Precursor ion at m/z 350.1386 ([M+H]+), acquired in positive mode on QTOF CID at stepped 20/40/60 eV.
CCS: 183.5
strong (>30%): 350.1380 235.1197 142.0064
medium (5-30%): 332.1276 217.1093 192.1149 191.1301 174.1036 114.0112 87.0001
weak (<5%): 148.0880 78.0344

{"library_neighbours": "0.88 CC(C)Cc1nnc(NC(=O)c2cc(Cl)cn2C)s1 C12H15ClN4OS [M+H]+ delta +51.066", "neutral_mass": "349.1306", "formula": "C16H20ClN5O2", "smiles": "Cn1cc(Cl)cc1C(=O)NCC1CCC(c2nc(C3CC3)n[nH]2)O1"}
